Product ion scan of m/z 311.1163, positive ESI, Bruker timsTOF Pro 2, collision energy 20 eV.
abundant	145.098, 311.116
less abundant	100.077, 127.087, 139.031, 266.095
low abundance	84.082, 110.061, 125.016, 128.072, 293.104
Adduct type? [M+H]+. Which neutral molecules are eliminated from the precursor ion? CH3NO (formamide (or NH3 + CO)) to 266.095. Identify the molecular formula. C15H19ClN2O3. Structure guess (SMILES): NC(=O)C1(O)CCCN(C(=O)CCc2ccc(Cl)cc2)C1.
